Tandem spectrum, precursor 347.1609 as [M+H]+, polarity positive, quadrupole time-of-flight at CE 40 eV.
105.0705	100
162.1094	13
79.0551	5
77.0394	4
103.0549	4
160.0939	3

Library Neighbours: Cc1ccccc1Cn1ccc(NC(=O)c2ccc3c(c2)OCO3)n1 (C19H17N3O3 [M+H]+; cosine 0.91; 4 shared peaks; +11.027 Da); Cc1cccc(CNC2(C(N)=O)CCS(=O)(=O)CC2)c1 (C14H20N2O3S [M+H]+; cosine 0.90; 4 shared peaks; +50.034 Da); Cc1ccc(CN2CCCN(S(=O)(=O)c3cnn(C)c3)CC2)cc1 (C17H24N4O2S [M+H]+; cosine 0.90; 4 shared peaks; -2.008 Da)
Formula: C16H24F2N2O2S
Precursor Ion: C16H25F2N2O2S+
Smiles: Cc1cccc(CS(=O)(=O)NCC2CCN(CC(F)F)CC2)c1
